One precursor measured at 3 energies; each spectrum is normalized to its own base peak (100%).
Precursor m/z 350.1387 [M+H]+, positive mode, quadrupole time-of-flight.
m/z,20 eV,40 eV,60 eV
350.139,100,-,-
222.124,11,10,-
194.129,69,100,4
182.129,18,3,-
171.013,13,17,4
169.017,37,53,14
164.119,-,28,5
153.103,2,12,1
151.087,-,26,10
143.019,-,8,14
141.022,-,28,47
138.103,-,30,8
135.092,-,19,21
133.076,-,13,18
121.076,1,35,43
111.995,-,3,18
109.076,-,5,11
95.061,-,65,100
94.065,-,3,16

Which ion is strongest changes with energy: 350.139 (C16H21ClN5O2+) at the low end, 95.061 (C5H7N2+) at the high end.
Major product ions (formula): 222.124 C11H16N3O2+, 194.129 C10H16N3O+, 182.129 C9H16N3O+, 169.017 C7H6ClN2O+, 164.119 C9H14N3+, 153.103 C8H13N2O+, 151.087 C8H11N2O+, 141.022 C6H6ClN2+
Determine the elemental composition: C16H20ClN5O2
Output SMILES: Cn1cc(C2CN(CC(=O)Nc3ccc(Cl)cn3)CC2CO)cn1
